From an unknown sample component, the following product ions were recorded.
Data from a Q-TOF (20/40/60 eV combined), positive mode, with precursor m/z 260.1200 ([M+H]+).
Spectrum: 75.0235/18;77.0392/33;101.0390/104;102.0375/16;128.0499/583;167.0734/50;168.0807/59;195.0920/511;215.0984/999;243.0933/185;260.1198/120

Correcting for [M+H]+, the parent compound comes out at 260.1200 - 1.0073 = 259.1127 Da.
10 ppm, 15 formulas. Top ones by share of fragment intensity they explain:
C11H15F2N3O2 -2.0 ppm, 73%
C14H14FN3O +2.4 ppm, 99%
C6H18FN5O3S +5.0 ppm, 94%
Formula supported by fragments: C14H14FN3O, +2.4 ppm, RDBE 9.
Diagnostic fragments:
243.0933 C14H12FN2O+, loss of ammonia (H3N)
215.0984 C13H12FN2+, loss of formamide (or NH3 + CO) (CH3NO)
195.0920 C13H11N2+, loss of CH4FNO
168.0807 C12H10N+, loss of C2H5FN2O
167.0734 C12H9N+, loss of C2H6FN2O
128.0499 C9H6N+, loss of C5H9FN2O
Substructures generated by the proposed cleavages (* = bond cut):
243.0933 *C(=O)C1CC(F)CN1c1ccc2ccccc2n1
215.0984 *C1CC(F)CN1c1ccc2ccccc2n1
195.0920 *C1CC(*)N(c2ccc3ccccc3n2)C1
128.0499 *c1ccc2ccccc2n1
ID: c1ccc2nc(N3CC(F)CC3C(N)=O)ccc2c1  FORMULA: C14H14FN3O
